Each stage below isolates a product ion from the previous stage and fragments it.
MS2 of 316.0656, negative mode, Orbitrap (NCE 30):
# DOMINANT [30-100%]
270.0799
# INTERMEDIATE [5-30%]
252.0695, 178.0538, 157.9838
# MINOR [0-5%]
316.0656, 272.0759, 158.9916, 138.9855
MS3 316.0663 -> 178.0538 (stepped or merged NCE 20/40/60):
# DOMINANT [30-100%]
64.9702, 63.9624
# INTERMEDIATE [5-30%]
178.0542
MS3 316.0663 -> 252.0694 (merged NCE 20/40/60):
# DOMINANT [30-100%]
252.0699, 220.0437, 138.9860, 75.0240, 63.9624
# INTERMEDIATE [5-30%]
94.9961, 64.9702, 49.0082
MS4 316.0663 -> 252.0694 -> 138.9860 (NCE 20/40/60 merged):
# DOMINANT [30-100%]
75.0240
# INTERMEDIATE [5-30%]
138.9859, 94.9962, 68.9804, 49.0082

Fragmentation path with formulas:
C13H15FNO5S- -(C7H3FO2)-> C6H12NO3S-
C13H15FNO5S- -(CHFO2)-> C12H14NO3S- -(C6H11NO)-> C6H3O2S-
adduct: [M-H]-
formula: C13H16FNO5S
smiles: COC1CCN(S(=O)(=O)c2ccc(C(=O)O)cc2F)CC1
